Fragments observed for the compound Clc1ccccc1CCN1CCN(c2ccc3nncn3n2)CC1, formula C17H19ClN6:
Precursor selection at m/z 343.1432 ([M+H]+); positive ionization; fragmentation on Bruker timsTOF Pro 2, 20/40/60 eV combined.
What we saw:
77.039  0.11 [C6H5+]
83.061  0.04 [C4H7N2+]
97.076  0.05 [C5H9N2+]
98.084  0.03 [C5H10N2+]
103.055  0.42 [C8H7+]
121.052  0.12 [C5H5N4+]
139.031  0.34 [C8H8Cl+]
149.096  0.03
162.078  0.06 [C7H8N5+]
274.112  0.08
343.144  1.00 [C17H20ClN6+]
